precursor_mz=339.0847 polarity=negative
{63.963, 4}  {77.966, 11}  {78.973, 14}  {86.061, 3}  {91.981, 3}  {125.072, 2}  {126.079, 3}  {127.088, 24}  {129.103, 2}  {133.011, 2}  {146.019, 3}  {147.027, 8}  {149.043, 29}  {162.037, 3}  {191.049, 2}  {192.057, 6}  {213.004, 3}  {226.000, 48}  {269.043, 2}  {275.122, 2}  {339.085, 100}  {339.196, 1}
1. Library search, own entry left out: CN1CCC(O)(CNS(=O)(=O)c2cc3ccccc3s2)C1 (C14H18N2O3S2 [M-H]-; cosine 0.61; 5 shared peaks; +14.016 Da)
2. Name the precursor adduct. [M-H]-
3. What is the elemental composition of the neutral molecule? C15H20N2O3S2
4. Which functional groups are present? amide; sulfonamide; benzene ring; thiophene
5. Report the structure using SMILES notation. Cc1sc2ccccc2c1S(=O)(=O)NCCNC(=O)C(C)C
6. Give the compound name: 2-methyl-N-[2-(2-methyl-1-benzothiophene-3-sulfonamido)ethyl]propanamide
7. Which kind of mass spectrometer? Bruker timsTOF Pro 2
8. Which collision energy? 20/40/60 eV combined
9. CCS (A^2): 178.2
